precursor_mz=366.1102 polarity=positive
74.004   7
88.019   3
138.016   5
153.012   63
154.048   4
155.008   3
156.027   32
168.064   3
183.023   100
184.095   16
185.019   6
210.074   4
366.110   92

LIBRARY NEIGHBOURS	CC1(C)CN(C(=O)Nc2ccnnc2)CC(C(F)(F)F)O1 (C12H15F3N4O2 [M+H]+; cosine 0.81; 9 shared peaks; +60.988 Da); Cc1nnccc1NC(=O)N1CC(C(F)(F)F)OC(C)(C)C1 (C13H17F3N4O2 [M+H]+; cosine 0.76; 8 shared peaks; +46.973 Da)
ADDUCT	[M+H]+
NEUTRAL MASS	365.1021
FORMULA	C14H18F3N3O3S
FRAGMENTS	210.074 C8H11F3NO2+, 184.095 C7H13F3NO+, 154.048 C5H7F3NO+, 153.012 C6H5N2OS+, 138.016 C4H3F3NO+
SMILES	CC1(C)CN(C(=O)Nc2nc3c(s2)COCC3)CC(C(F)(F)F)O1
INSTRUMENT	Bruker timsTOF Pro 2
COLLISION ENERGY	stepped 20/40/60 eV
CCS	184.1
